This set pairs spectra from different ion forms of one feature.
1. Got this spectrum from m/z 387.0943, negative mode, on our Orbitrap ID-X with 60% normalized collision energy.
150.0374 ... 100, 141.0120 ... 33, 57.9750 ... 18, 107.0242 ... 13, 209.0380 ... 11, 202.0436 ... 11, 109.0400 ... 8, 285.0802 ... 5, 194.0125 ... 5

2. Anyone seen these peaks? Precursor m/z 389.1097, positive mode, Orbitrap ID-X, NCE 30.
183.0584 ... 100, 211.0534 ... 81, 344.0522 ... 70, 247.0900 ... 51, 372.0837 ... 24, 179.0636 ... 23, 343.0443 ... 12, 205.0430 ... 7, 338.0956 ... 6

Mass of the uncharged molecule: 388.1016 from 387.0943 as [M-H]-; 388.1024 from 389.1097 as [M+H]+.
1. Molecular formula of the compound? C18H20N4O2S2
2. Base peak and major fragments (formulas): from the [M-H]- precursor, 209.0380 C9H9N2O2S-, 150.0374 C8H8NS-, 141.0120 C5H5N2OS-, 109.0400 C5H5N2O-, 107.0242 C5H3N2O-
3. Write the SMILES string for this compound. CCC(Sc1nc(=O)cc(C)[nH]1)C(=O)Nc1sc2c(c1C#N)CCCC2
